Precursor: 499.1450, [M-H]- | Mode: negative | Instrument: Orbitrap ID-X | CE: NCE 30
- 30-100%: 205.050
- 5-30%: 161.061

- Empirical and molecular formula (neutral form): C22H28O13
- Suggested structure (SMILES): O=C(O)CCc1cc2ccoc2cc1OC1OC(COC2OCC(O)(CO)C2O)C(O)C(O)C1O
